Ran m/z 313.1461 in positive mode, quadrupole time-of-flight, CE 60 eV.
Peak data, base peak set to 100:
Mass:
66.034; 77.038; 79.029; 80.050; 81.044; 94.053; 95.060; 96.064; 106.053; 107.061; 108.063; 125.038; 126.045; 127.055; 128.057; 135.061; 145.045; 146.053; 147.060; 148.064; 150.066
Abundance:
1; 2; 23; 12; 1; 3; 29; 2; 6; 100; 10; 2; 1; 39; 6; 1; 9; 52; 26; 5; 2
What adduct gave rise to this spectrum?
[M+H]+
Elemental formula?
C17H17FN4O
Enter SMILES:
O=C(NCCc1cnccn1)NC1C2Cc3cc(F)ccc3C21
